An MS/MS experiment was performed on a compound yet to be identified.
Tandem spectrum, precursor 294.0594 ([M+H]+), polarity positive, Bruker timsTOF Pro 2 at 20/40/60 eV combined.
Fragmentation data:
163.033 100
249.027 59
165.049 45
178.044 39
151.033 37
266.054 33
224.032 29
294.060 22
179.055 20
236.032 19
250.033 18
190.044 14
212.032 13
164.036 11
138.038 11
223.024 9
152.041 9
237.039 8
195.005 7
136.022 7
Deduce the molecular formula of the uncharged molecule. C10H11N7S2. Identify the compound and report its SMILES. n1c(SCc2nnn[nH]2)nc2sc(C)c(C)c2c1N.
